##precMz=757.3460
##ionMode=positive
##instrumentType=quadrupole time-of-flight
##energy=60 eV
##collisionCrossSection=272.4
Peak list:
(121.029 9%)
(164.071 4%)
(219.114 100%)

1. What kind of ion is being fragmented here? [2M+H]+
2. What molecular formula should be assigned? C21H22N4O3
3. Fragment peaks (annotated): 219.114 C12H15N2O2+; 164.071 C9H10NO2+; 121.029 C7H5O2+
4. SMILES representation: Cc1ccccc1-c1nnc(CN2CCN(C(=O)c3cccc(O)c3)CC2)o1
5. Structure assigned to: 3-(4-{[5-(2-methylphenyl)-1,3,4-oxadiazol-2-yl]methyl}piperazine-1-carbonyl)phenol
